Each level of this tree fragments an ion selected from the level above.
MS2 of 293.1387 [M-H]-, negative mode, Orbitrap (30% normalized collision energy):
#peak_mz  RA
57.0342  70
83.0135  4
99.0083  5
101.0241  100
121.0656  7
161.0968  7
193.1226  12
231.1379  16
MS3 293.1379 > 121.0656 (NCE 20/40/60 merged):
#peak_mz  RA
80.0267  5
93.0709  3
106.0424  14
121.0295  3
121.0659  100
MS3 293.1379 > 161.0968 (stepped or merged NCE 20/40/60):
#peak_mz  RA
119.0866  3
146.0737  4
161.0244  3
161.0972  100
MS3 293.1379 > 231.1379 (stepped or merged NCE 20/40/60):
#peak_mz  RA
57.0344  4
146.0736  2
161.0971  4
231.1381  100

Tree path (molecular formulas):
C16H21O5- -(C8H12O4)-> C8H9O-
C16H21O5- -(C5H8O4)-> C11H13O-
C16H21O5- -(CH2O3)-> C15H19O2-
1. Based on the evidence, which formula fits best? C16H22O5
2. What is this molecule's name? (E)-4-hydroxy-4-[4-oxo-2-[(E)-6-oxohept-1-enyl]cyclopentyl]but-2-enoic acid
3. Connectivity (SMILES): CC(=O)CCCC=CC1CC(=O)CC1C(O)C=CC(=O)O
4. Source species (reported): Mallotus nudiflorus, Cylindrocarpon obtusisporum
